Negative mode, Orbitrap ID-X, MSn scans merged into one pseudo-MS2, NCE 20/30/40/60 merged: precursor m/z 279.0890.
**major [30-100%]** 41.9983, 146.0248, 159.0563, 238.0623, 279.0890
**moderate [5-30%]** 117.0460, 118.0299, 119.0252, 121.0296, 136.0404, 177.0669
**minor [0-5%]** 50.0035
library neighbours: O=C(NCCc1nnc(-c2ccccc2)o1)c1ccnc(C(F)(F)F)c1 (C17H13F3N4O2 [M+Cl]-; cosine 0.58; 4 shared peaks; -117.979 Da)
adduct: [M-H]-
candidate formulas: C15H12N4O2 (+0.9 ppm), C9H18Cl2N6 (-2.6 ppm), C12H13FN4O3 (-3.2 ppm); 14 CHNOPSFCl formulas within 5 ppm
formula: C15H12N4O2
fragments: 159.0563 C9H7N2O-; 119.0252 C6H3N2O-; 41.9983 CNO-
rdbe: 12
smiles: Cc1noc(-c2ccccc2C(=O)Nc2ccncc2)n1
